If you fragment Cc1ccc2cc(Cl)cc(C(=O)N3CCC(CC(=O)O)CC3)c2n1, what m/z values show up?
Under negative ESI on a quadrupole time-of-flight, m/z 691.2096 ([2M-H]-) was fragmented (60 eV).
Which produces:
124.0762 7
176.0271 22
265.1350 5
301.1113 79
345.1003 100
CCS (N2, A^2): 234.9
